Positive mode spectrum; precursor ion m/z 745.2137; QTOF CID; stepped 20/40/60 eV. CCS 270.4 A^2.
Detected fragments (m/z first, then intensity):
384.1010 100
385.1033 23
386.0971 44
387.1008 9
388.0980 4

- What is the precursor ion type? [2M+Na]+
- What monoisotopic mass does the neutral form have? 361.1115
- Identify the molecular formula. C16H24ClNO4S
